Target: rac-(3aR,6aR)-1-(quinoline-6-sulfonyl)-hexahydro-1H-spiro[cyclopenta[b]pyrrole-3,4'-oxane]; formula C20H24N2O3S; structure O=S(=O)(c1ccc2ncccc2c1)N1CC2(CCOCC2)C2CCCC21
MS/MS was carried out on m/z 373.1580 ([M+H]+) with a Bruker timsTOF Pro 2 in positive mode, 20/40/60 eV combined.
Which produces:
ProductMz	117.058	128.050	129.058	130.065	146.060	180.139	194.028	373.160
RelativeIntensity	3	3	40	24	28	43	5	100
